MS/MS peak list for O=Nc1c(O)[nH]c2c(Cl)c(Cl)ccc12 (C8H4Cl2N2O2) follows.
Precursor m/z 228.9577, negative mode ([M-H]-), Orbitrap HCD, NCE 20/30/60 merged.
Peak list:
#, m/z, intensidade
1, 86.0032, 3
2, 113.0142, 7
3, 148.9908, 10
4, 184.9673, 11
5, 192.9804, 4
6, 210.9464, 13
7, 228.9567, 100
